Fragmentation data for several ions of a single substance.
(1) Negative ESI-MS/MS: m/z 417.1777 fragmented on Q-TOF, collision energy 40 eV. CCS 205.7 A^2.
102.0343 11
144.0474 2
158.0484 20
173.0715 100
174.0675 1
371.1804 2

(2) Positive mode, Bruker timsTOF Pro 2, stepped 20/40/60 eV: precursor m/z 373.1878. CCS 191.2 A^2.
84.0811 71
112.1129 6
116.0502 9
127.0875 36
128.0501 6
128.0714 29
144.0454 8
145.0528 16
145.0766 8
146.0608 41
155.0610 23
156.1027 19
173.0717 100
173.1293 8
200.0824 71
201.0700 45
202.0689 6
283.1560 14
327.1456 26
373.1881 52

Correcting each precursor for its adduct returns 372.1795 from 417.1777 as [M+HCOO]-, 372.1805 from 373.1878 as [M+H]+.
1. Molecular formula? C19H24N4O4
2. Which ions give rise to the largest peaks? from the [M+H]+ precursor, 200.0824 C11H10N3O+, 173.0717 C10H9N2O+, 128.0714 C6H10NO2+, 127.0875 C6H11N2O+, 84.0811 C5H10N+
3. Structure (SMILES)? c12ccccc1c(CC(=O)NC1CCN(C(=O)OCC)CC1)nn(C)c2=O
4. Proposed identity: ethyl 4-[2-(3-methyl-4-oxo-3,4-dihydrophthalazin-1-yl)acetamido]piperidine-1-carboxylate
